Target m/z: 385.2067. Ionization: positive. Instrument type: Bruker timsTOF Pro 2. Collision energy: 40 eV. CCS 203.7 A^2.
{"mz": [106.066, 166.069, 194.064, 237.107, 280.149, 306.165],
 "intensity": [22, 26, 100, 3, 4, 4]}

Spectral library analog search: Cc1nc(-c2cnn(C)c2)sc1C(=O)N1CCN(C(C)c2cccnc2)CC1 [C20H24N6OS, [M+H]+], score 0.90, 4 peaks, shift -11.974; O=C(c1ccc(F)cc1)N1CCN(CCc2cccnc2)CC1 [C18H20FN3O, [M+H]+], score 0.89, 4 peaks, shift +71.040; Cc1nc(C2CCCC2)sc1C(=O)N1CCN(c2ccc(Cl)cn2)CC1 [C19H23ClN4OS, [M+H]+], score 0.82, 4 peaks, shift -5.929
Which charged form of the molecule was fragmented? [M+H]+
Which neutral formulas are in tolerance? C17H31ClF2N2O3 (+0.8 ppm), C21H28N4OS (+2.7 ppm), C14H29FN4O7 (-6.8 ppm), C15H33FN4O2S2 (-9.0 ppm); 66 CHNOPSFCl formulas within 10 ppm
Which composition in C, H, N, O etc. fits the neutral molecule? C21H28N4OS
Assign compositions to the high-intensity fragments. 194.064 C10H12NOS+; 166.069 C9H12NS+; 106.066 C7H8N+
Precursor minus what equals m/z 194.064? C11H17N3
Q: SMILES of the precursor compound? Cc1nc(C2CCCC2)sc1C(=O)N1CCN(C(C)c2ccccn2)CC1
